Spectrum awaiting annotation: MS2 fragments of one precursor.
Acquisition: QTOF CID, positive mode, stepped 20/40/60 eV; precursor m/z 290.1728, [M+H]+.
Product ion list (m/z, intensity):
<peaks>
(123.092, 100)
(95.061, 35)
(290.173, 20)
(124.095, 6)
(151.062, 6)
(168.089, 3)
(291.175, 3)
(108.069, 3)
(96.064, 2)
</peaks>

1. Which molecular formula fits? C13H19N7O
2. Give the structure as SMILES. CCn1ccnc1C(C)NC(=O)c1nc2n(n1)CCCN2
